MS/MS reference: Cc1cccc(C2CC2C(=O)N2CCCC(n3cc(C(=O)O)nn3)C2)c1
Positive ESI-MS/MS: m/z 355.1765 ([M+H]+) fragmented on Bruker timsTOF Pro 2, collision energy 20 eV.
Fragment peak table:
ABUNDANT [above 30% of base peak] | 84.0813 [C5H10N+]	159.0808 [C11H11O+]	242.1541 [C16H20NO+]
LESS ABUNDANT [5-30%] | 153.1139 [C7H13N4+]	131.0859 [C10H11+]	283.1807	151.0872	355.1771 [C19H23N4O3+]	141.0705 [C11H9+]	311.1869 [C18H23N4O+]
LOW ABUNDANCE [below 5%] | 123.0919	197.1037 [C8H13N4O2+]
Ion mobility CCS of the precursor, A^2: 191.5
